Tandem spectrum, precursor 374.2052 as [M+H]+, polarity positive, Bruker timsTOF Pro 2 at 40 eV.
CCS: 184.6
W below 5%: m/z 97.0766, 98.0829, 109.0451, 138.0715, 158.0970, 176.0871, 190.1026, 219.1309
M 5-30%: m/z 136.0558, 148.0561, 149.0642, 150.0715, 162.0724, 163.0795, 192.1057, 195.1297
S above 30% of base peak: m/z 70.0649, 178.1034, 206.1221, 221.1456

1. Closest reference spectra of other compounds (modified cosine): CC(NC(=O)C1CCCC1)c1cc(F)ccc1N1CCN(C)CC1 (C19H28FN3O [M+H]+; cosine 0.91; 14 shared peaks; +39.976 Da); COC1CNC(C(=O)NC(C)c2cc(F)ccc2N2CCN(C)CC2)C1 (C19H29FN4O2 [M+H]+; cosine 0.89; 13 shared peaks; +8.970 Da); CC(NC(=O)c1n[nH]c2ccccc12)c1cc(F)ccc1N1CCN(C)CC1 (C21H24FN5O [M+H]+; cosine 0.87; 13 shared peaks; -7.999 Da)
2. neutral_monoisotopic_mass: 373.1966
3. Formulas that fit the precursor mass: C13H32FN5O2S2 (-0.6 ppm), C12H28FN5O7 (+1.7 ppm), C21H25F2N3O (+3.6 ppm); 52 CHNOPSFCl formulas within 10 ppm
4. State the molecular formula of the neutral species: C21H25F2N3O
5. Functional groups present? amide; tertiary amine; aniline nitrogen; benzene ring; piperazine; aryl fluoride
6. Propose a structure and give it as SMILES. CC(NC(=O)Cc1ccc(F)cc1)c1cc(F)ccc1N1CCN(C)CC1
7. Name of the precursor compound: N-{1-[5-fluoro-2-(4-methylpiperazin-1-yl)phenyl]ethyl}-2-(4-fluorophenyl)acetamide
